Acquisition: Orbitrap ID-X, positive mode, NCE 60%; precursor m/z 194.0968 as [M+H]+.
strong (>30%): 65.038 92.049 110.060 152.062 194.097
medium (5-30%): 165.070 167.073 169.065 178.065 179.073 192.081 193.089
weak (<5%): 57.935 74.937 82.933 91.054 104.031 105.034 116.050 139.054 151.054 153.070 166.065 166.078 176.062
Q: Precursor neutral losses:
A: CH3 (a methyl radical) to 179.073
Q: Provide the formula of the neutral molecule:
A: C14H11N
Q: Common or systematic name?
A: MPEP
Q: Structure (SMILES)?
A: Cc1cccc(C#Cc2ccccc2)n1
